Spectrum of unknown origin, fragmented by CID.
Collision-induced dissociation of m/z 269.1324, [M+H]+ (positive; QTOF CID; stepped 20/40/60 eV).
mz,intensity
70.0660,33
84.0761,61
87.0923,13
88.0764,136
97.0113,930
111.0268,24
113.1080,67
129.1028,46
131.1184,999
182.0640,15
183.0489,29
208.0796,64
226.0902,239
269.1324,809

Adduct [M+H]+ -> M = 269.1324 - 1.0073 = 268.1251 Da
18 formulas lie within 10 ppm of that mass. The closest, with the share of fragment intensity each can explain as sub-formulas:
C10H21FN2O3S -2.1 ppm, 61%
C13H20N2O2S +2.1 ppm, 98%
C8H15F3N6O -3.1 ppm, 61%
C10H18F2N2O4 +6.2 ppm, 62%
C9H20N2O7 -7.2 ppm, 49%
C13H20N2O2S was retained as the molecular formula: +2.1 ppm, RDBE 5, best fragment agreement.
Explained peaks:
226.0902 C11H16NO2S+, loss of C2H5N
208.0796 C11H14NOS+, loss of C2H7NO
131.1184 C6H15N2O+, loss of C7H6OS
129.1028 C6H13N2O+, loss of C7H8OS
113.1080 C6H13N2+, loss of C7H8O2S
97.0113 C5H5S+, loss of C8H16N2O2
88.0764 C4H10NO+, loss of C9H11NOS
70.0660 C4H8N+, loss of C9H13NO2S
Observed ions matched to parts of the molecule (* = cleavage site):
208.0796 *CCN(CC*)C(=O)CCc1cccs1
131.1184 *N1CCN(CCO)CC1
129.1028 *N1CCN(CCO)CC1
113.1080 *CCN1CCN(*)CC1
Correct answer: O=C(CCc1cccs1)N1CCN(CCO)CC1 with formula C13H20N2O2S
